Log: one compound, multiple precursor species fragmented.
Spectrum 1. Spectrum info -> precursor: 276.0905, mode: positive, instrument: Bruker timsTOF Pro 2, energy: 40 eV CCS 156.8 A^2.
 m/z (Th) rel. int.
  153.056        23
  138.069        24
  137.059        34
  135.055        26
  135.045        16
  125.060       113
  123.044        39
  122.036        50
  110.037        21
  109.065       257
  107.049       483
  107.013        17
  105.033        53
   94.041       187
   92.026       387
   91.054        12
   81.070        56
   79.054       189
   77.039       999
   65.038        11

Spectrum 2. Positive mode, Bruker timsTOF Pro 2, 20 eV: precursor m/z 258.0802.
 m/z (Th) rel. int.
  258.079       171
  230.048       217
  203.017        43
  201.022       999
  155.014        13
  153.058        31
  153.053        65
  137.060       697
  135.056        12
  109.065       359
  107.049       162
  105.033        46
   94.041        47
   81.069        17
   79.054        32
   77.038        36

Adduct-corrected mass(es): 275.0832 from 276.0905 as [M+H]+; 275.0835 from 258.0802 as [M+H-H2O]+.
Empirical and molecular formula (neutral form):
C11H17NO5S
Can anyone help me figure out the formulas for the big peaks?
from the [M+H]+ precursor, 109.065 C7H9O+, 107.049 C7H7O+, 92.026 C6H4O+, 79.054 C6H7+, 77.039 C6H5+
2D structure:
COc1ccc(OC)c(S(=O)(=O)NCCCO)c1
